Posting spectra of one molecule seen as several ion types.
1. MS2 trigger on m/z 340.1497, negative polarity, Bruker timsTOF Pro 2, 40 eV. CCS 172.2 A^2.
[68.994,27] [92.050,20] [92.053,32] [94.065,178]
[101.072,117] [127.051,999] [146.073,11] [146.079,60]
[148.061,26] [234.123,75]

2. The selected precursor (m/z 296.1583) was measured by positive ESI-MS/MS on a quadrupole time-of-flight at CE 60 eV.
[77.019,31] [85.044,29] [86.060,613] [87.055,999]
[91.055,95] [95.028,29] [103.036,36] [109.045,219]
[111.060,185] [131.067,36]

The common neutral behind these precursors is 295.1515 from 340.1497 as [M+HCOO]-, 295.1510 from 296.1583 as [M+H]+.
FORMULA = C12H20F3N3O2
FRAGMENTS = from the [M+H]+ precursor, 111.060 C7H8F+; 109.045 C7H6F+; 103.036 C5H5F2+; 87.055 C3H7N2O+; 86.060 C4H8NO+
SMILES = C(CNC(=O)NC(C1CCCC1)C(F)(F)F)NC(C)=O
